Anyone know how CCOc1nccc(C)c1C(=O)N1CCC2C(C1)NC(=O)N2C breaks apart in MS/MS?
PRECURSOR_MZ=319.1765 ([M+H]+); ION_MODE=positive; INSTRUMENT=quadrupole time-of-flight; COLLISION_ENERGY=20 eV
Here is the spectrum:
Product m/z abundance   label
===================================
136.040     685         C7H6NO2+
156.114     92          C7H14N3O+
164.071     1000        C9H10NO2+
184.145     24
291.146     473         C14H19N4O3+
319.177     726         C16H23N4O3+
CCS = 171.6
